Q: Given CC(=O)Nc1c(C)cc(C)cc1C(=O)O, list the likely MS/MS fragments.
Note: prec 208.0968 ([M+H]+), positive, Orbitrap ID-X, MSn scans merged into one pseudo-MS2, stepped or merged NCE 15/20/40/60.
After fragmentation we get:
148.0756 <100> [C9H10NO+]
190.0863 <87> [C11H12NO2+]
120.0807 <35> [C8H10N+]
77.0385 <23> [C6H5+]
95.0491 <20>
91.0541 <18> [C7H7+]
93.0698 <15> [C7H9+]
103.0541 <13> [C8H7+]
